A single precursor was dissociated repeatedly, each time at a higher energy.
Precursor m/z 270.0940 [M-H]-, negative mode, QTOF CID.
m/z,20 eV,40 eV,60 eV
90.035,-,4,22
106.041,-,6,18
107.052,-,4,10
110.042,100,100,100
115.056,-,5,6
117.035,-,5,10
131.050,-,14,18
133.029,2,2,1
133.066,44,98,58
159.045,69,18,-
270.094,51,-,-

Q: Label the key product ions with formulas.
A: 159.045 C10H7O2-, 133.066 C9H9O-, 131.050 C9H7O-, 117.035 C8H5O-, 110.042 C6H5FN-, 106.041 C7H6O-, 90.035 C6H4N-
Q: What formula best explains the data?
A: C16H14FNO2
Q: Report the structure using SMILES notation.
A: O=C(Nc1ccc(F)cc1)C1CCOc2ccccc21
